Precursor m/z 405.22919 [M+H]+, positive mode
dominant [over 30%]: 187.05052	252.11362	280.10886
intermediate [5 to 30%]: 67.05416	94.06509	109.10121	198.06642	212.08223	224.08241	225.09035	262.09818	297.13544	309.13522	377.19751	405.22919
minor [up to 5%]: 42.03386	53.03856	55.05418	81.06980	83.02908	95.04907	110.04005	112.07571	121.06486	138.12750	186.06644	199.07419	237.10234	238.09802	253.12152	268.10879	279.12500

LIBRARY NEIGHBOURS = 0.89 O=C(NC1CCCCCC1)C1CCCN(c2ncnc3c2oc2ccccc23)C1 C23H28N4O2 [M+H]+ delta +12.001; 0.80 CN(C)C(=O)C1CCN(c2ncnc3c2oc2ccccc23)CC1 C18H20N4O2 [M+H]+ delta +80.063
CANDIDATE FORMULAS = C17H34F2O8 (-0.6 ppm), C24H28N4O2 (+1.7 ppm), C19H28F4N4O (+4.9 ppm); 38 CHNOPSFCl formulas within 5 ppm
FORMULA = C24H28N4O2
SMILES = O=C(NCCC1=CCCCC1)C1CCCN(c2ncnc3c2oc2ccccc23)C1
INSTRUMENT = Orbitrap ID-X
COLLISION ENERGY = 60% (normalized)
